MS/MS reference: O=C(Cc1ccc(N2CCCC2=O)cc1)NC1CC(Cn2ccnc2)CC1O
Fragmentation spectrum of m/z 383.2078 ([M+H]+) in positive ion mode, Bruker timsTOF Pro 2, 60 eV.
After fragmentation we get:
69.0339=0.03 C4H5O+, 69.0447=0.12 C3H5N2+, 77.0389=0.05 C6H5+, 79.0543=0.11 C6H7+, 80.0499=0.04 C5H6N+, 81.0577=0.07 C5H7N+, 96.0809=0.38 C6H10N+, 97.0650=0.04 C6H9O+, 106.0655=0.20 C7H8N+, 114.0921=0.04 C6H12NO+, 118.0650=0.03 C8H8N+, 119.0731=0.03 C8H9N+, 131.0859=0.11 C10H11+, 146.0974=0.05 C10H12N+, 174.0922=1.00 C11H12NO+, 202.0872=0.13 C12H12NO2+
